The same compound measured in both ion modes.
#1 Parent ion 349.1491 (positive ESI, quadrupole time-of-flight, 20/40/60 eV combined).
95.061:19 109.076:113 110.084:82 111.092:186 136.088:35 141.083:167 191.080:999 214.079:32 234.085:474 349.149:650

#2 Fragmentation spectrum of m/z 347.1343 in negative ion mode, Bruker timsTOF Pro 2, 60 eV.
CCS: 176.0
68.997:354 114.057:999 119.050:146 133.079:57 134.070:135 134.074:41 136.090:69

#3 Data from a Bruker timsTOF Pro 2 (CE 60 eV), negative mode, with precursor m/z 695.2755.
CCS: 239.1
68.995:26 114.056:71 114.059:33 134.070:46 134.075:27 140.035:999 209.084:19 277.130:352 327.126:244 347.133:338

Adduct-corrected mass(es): 348.1418 from 349.1491 as [M+H]+, 348.1416 from 347.1343 as [M-H]-, 348.1414 from 695.2755 as [2M-H]-.
So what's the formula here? C14H19F3N4O3. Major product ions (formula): from the [2M-H]- precursor, 277.130 C13H17N4O3-; 140.035 C6H6NO3-; 134.070 C7H8N3-; 114.056 C5H8NO2-. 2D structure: Cc1nn(C)c(C)c1C(NC(=O)NC1CC(C(=O)O)C1)C(F)(F)F.
